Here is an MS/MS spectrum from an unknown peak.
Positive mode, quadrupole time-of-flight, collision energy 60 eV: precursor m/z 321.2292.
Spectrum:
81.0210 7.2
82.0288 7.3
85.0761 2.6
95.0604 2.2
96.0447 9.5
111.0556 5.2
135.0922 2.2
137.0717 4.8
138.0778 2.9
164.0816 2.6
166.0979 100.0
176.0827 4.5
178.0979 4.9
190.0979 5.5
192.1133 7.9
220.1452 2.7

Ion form [M+H]+; neutral M computed as 321.2292 - 1.0073 = 320.2219.
Mass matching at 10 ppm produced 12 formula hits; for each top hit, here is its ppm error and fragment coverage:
C17H28N4O2 +2.2 ppm, 98%
C12H29ClN8 +4.8 ppm, 77%
C15H27F3N4 +9.8 ppm, 75%
Top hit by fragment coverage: C17H28N4O2 [+2.2 ppm, RDBE 6]
Identify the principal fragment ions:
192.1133 C10H14N3O+, loss of C7H15NO
190.0979 C10H12N3O+, loss of C7H17NO
178.0979 C9H12N3O+, loss of C8H17NO
176.0827 C9H10N3O+, loss of C8H19NO
166.0979 C8H12N3O+, loss of C9H17NO
137.0717 C7H9N2O+, loss of C10H20N2O
96.0447 C5H6NO+, loss of C12H23N3O
82.0288 C4H4NO+, loss of C13H25N3O
Annotated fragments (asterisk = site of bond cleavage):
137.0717 *c1nc(C)nc(OC)c1C
82.0288 *C1CN(*)CCO1
The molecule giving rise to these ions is COc1nc(C)nc(N2CCC(N3CCOC(C)C3)CC2)c1C (C17H28N4O2).
